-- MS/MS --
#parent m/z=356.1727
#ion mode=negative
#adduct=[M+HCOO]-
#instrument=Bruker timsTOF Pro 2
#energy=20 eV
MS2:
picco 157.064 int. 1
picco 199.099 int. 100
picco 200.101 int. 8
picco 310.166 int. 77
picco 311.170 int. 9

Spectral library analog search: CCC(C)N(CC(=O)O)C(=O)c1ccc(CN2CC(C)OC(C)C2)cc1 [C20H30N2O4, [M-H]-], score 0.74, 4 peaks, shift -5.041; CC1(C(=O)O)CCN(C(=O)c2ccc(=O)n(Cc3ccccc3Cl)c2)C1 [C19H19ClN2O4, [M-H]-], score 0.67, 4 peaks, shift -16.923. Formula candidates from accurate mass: C17H21N5O (-0.4 ppm), C17H29NS2 (+1.1 ppm), C16H25NO5 (+3.9 ppm), C9H22FN7O4 (+8.9 ppm); 20 CHNOPSFCl formulas within 10 ppm. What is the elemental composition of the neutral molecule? C17H21N5O. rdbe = 10. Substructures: urea; benzene ring. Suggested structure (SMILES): O=C(NCC1CCC1)N1CCn2c(nnc2-c2ccccc2)C1.
